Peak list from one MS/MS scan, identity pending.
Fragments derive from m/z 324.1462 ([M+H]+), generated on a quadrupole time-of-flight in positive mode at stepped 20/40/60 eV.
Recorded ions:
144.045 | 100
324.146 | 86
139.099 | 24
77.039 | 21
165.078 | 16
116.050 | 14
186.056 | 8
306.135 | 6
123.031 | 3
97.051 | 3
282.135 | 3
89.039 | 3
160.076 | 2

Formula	C17H17N5O2
Smiles	Cc1onc(-c2ccccc2)c1C(=O)Nc1nnc2n1CCCC2
Name	5-methyl-3-phenyl-N-{5H,6H,7H,8H-[1,2,4]triazolo[4,3-a]pyridin-3-yl}-1,2-oxazole-4-carboxamide
